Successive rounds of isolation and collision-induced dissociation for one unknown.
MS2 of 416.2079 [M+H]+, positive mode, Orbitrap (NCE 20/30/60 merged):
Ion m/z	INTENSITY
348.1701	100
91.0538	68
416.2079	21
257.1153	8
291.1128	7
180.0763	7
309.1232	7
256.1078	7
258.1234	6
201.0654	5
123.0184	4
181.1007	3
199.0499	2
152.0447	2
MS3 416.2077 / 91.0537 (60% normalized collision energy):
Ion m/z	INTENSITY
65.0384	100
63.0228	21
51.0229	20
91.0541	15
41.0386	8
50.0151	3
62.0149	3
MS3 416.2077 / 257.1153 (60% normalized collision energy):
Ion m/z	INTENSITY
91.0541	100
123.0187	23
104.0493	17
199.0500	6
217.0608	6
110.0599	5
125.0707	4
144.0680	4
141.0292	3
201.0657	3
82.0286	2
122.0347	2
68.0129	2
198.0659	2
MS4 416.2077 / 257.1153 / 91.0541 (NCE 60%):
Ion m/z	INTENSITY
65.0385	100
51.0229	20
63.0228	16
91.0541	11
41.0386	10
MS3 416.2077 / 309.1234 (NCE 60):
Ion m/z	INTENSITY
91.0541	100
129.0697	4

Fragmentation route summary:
C24H26N5O2+, minus C17H19N5O2 gives C7H7+
C24H26N5O2+, minus C10H11N2 gives C14H15N3O2+, minus C7H8N3O2 gives C7H7+
formula: C24H25N5O2
smiles: c1cccc(Cn2cc(C(=O)NCCCn3ccnc3)c(OCc3ccccc3)n2)c1
